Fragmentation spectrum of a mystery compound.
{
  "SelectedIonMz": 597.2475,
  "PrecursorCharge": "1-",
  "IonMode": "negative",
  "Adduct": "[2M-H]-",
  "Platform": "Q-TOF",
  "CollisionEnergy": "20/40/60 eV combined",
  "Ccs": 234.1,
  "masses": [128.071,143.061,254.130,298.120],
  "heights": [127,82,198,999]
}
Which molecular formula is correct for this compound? C16H17N3O3
Connectivity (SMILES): O=C(O)C1CCCN(C(=O)c2c[nH]nc2-c2ccccc2)C1
